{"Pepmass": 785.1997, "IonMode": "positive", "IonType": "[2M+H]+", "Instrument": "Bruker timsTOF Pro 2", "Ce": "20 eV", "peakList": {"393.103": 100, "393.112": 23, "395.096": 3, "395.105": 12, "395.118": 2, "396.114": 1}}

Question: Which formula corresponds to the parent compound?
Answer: C17H20N4O3S2
Question: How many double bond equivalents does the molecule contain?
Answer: 10
